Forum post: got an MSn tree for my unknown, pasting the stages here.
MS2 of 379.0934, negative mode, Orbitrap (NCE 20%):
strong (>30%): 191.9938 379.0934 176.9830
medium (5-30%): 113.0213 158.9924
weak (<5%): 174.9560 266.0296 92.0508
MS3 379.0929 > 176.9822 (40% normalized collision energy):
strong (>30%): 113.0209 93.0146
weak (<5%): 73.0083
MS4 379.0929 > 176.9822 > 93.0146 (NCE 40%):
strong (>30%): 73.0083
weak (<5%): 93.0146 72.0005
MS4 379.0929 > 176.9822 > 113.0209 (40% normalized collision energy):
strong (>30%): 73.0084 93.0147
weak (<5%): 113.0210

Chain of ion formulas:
C18H17F2N2O3S- -(C12H14N2O)-> C6H3F2O2S- -(FHO2S)-> C6H2F-
C18H17F2N2O3S- -(C12H14N2O)-> C6H3F2O2S- -(O2S)-> C6H3F2-
Ion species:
[M-H]-
Provide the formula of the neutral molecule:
C18H18F2N2O3S
Library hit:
1-(2,3-difluorobenzenesulfonyl)-N-phenylpiperidine-4-carboxamide
Which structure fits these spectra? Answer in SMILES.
N1(S(=O)(=O)c2cccc(F)c2F)CCC(C(=O)Nc2ccccc2)CC1
